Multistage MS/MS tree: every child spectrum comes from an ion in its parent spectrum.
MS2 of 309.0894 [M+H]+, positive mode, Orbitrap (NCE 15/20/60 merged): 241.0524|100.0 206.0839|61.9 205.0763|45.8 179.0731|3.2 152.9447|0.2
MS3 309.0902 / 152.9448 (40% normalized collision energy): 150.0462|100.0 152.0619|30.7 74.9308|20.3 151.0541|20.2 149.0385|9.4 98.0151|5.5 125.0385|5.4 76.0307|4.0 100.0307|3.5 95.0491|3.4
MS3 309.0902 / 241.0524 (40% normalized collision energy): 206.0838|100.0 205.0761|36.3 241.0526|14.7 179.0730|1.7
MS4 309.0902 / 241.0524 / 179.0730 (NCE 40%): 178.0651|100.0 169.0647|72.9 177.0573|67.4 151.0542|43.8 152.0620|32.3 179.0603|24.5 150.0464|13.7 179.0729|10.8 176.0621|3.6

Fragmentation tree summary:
C17H14ClN4+, minus C3H4N2 gives C14H10ClN2+
Determine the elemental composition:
C17H13ClN4
Best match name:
Liarozole
Proposed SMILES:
Clc1cccc(C(c2ccc3nc[nH]c3c2)n2ccnc2)c1
